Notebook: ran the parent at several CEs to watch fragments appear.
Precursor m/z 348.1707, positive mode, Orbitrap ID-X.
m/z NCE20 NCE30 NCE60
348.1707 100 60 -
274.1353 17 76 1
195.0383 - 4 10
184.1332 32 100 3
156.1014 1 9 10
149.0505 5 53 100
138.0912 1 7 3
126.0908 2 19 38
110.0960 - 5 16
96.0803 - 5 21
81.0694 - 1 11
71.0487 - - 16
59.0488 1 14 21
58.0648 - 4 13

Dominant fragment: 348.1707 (C18H23FN3O3+) at low energy, 149.0505 (C8H6FN2+) at high energy.
{"adduct": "[M+H]+", "fragments": "274.1353 C15H17FN3O+; 184.1332 C10H18NO2+; 156.1014 C8H14NO2+; 149.0505 C8H6FN2+; 126.0908 C7H12NO+; 110.0960 C7H12N+; 96.0803 C6H10N+; 81.0694 C6H9+", "formula": "C18H22FN3O3", "smiles": "CCOCC(=O)N1CCCC(Cc2nc(-c3ccccc3F)no2)C1"}
